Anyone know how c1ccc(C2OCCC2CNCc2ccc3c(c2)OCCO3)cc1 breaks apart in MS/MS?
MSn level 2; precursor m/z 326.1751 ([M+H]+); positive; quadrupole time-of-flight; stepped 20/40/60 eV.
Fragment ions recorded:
large (above 30% of base peak):
149.0603
medium (5-30%):
77.0385,121.0652,123.0444
small (below 5%):
91.0544,93.0700,105.0335,131.0494
